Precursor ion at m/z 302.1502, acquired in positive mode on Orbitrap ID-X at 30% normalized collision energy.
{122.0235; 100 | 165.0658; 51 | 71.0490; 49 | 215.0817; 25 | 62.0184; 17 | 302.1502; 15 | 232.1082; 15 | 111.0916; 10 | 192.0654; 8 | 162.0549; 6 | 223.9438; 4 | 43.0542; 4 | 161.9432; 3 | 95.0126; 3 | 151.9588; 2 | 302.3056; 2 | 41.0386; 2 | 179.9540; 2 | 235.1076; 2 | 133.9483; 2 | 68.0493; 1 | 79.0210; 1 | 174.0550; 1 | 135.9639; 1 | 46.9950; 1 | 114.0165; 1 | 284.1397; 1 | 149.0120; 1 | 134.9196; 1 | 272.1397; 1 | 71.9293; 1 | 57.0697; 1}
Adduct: [M+H]+
Neutral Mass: 301.1426
Formula: C16H19N3O3
Precursor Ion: C16H20N3O3+
Smiles: O=C(NCCn1cccc1)c1ccc(OC2CCOC2)nc1
